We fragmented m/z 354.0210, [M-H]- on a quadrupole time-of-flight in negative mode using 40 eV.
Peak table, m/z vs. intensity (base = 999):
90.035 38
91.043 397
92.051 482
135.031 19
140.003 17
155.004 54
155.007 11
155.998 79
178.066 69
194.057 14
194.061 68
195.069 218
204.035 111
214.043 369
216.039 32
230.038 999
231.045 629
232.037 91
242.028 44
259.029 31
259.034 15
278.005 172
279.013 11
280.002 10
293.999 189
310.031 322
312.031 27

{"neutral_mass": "355.0281", "precursor_ion": "C15H13ClNO5S-", "fragments": "310.031 C14H13ClNO3S-, 293.999 C13H9ClNO3S-, 278.005 C13H9ClNO2S-, 259.029 C13H9NO3S-, 242.028 C13H8NO2S-, 92.051 C6H6N-, 91.043 C6H5N-, 90.035 C6H4N-", "neutral_losses": "CO2 (carbon dioxide) to 310.031", "formula": "C15H14ClNO5S", "rdbe": "9", "groups": "carboxylic acid; methoxy; aniline nitrogen; sulfonamide; benzene ring; aryl chloride", "name": "2-(5-chloro-2-methoxy-4-methylbenzenesulfonamido)benzoic acid", "smiles": "COc1cc(C)c(Cl)cc1S(=O)(=O)Nc1ccccc1C(=O)O"}
